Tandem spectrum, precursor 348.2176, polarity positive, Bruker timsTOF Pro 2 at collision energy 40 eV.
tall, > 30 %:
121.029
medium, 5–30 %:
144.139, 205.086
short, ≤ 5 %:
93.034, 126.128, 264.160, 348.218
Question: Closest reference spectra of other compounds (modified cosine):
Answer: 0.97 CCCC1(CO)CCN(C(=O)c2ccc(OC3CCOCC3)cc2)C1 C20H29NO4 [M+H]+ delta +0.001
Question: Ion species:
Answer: [M+H]+
Question: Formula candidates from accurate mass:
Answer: C13H29N7O2S (-0.1 ppm), C20H29NO4 (+1.9 ppm), C21H25N5 (-1.9 ppm); 22 CHNOPSFCl formulas within 10 ppm
Question: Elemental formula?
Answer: C20H29NO4
Question: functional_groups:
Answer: amide; alcohol; benzene ring; pyrrolidine
Question: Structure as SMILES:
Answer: OCC1(C(C)C)CCN(C(=O)c2ccc(OC3CCOCC3)cc2)C1
